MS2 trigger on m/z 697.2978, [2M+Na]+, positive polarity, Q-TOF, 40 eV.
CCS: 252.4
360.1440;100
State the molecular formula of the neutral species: C18H19N5O2. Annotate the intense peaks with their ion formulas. 360.1440 C18H19N5NaO2+.
